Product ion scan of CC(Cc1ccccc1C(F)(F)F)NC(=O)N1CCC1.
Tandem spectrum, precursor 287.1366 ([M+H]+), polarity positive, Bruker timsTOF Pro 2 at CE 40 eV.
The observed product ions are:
84.0449=233 101.0713=40 109.0449=80 116.0499=226 117.0705=107 127.0546=189 144.0814=999 146.0533=87 147.0608=773 159.0422=964 164.0873=984 167.0668=43
